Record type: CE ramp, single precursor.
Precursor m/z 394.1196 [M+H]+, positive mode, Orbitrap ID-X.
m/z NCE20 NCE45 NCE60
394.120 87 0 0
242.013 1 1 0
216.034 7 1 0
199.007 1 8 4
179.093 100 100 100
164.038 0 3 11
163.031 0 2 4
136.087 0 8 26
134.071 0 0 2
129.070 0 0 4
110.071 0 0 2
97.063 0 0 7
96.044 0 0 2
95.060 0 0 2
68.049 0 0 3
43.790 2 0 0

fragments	179.093 C8H11N4O+, 164.038 C10H9Cl+, 136.087 C7H10N3+
formula	C18H21Cl2N5O
smiles	Cc1nc2n(n1)CC(NC(=O)N1CCCC1c1ccc(Cl)c(Cl)c1)CC2
name	2-(3,4-dichlorophenyl)-N-{2-methyl-5H,6H,7H,8H-[1,2,4]triazolo[1,5-a]pyridin-6-yl}pyrrolidine-1-carboxamide
